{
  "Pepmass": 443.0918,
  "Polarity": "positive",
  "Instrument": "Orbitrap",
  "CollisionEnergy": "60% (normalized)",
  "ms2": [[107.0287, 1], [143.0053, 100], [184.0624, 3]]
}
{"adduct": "[M+H]+", "formula": "C21H16ClFN4O4", "fragments": "143.0053 C7H5ClF+", "smiles": "c1ccc(Cl)c(Cn2nc3c(=O)n(-c4cccc(C(=O)OC)c4C)ccn3c2=O)c1F"}
